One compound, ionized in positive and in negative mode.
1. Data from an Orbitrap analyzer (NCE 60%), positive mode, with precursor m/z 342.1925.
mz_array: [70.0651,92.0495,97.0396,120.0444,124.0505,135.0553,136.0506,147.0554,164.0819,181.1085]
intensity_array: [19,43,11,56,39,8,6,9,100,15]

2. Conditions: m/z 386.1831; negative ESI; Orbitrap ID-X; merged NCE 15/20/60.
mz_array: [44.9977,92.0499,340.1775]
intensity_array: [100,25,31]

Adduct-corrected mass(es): 341.1852 from 342.1925 as [M+H]+; 341.1849 from 386.1831 as [M+HCOO]-.
Write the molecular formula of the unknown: C18H23N5O2. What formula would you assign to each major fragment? from the [M+HCOO]- precursor, 340.1775 C18H22N5O2-; 92.0499 C6H6N-. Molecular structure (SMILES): CCCOc1nccnc1N1CCC(NC(=O)Cc2cccnc2)C1. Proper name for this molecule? N-[1-(3-PROPOXYPYRAZIN-2-YL)PYRROLIDIN-3-YL]-2-(PYRIDIN-3-YL)ACETAMIDE.
